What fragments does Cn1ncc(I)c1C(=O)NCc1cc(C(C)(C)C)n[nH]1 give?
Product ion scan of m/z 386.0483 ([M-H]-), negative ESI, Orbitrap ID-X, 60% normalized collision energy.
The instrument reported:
strong (>30%): 41.9980 [CNO-] 126.9040 [I-]
medium (5-30%): 179.9303
weak (<5%): 123.0918 [C7H11N2-]
